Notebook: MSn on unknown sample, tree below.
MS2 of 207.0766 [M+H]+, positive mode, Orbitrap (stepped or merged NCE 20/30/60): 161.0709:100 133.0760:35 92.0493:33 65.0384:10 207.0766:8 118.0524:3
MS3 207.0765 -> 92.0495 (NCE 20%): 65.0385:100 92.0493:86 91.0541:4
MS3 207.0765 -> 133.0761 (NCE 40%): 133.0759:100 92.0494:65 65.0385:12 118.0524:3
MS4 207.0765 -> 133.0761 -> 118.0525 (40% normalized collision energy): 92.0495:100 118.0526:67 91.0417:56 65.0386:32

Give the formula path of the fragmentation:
C10H11N2O3+ -(C2H2O3)-> C8H9N2+ -(CH3)-> C7H6N2+
{"formula": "C10H10N2O3", "smiles": "c12ccccc1n(CC(=O)O)c(=O)n2C"}
